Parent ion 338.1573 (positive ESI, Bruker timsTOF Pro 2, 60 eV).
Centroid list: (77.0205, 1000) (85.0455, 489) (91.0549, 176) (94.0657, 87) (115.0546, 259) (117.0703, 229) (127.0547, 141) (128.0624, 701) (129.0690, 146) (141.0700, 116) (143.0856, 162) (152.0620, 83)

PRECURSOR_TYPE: [M+H]+. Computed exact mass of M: 337.1489. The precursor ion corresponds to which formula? C18H22F2NO3+. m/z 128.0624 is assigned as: C10H8+. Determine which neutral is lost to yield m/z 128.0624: C8H14F2NO3. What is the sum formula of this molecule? C18H21F2NO3. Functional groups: carboxylic acid, amide, benzene ring, piperidine. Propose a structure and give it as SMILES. CC1(C(=O)N2CCC(c3ccccc3C(=O)O)CC2)CC(F)(F)C1.
